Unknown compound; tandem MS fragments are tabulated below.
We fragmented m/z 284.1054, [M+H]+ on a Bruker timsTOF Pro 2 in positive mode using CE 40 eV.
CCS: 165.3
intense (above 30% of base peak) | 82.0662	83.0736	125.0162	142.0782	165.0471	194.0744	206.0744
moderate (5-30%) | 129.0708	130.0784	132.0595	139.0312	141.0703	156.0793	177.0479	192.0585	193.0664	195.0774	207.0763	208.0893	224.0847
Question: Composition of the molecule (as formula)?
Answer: C14H18ClNO3
Question: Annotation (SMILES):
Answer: COCC(=O)N1CCC(O)(Cc2cccc(Cl)c2)C1
